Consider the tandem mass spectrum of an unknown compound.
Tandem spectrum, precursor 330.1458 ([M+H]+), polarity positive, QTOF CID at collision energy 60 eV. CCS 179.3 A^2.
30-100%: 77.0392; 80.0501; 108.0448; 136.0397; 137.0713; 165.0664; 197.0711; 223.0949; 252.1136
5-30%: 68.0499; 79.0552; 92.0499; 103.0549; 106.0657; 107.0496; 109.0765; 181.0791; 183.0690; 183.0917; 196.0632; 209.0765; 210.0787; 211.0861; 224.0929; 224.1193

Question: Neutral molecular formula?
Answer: C17H19N3O4
Question: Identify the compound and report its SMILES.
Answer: Cc1nn(C)c(=O)c(C(=O)Nc2ccc(CCC(=O)O)cc2)c1C
